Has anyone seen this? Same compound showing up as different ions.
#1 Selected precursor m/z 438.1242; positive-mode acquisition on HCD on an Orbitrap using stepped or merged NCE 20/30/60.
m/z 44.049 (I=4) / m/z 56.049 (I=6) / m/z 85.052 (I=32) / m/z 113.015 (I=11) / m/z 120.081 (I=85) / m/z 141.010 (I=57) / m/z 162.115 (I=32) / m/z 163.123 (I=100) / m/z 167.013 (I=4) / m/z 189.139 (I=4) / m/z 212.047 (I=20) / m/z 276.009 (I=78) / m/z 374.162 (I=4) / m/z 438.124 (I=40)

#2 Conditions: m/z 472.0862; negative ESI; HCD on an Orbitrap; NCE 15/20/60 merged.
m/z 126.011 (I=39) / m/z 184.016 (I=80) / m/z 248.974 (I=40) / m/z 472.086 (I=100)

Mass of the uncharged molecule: 437.1169 from 438.1242 as [M+H]+; 437.1168 from 472.0862 as [M+Cl]-.
Best-fit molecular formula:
C20H24ClN3O4S
Major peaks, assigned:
from the [M+Cl]- precursor, 184.016 C8H7ClNO2-
Any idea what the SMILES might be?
c1cc(OCC(=O)NCCS(=O)(=O)N2CCN(c3ccccc3)CC2)ccc1Cl
